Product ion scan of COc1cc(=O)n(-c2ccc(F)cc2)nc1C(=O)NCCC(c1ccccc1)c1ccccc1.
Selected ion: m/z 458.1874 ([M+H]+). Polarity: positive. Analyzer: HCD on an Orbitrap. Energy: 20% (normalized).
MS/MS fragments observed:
HIGH at m/z 458.187.
MID at m/z 247.051 / 265.062.
LOW at m/z 117.070 / 308.069 / 123.035.
